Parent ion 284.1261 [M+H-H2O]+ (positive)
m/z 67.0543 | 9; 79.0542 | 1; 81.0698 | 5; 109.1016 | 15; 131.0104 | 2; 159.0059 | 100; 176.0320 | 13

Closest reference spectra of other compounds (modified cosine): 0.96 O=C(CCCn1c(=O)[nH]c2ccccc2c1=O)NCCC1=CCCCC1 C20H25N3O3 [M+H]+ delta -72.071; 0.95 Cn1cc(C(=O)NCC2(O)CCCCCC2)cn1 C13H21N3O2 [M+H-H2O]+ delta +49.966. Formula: C15H18F3NO2. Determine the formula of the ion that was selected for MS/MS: C15H17F3NO+. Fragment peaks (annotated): 176.0320 C7H5F3NO+, 159.0059 C7H2F3O+, 109.1016 C8H13+, 81.0698 C6H9+, 67.0543 C5H7+. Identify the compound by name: 2,4,6-trifluoro-N-[(2-hydroxy-1-methylcyclohexyl)methyl]benzamide. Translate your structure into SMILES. CC1(CNC(=O)c2c(F)cc(F)cc2F)CCCCC1O. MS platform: Bruker timsTOF Pro 2. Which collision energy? 40 eV. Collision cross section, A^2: 157.2.
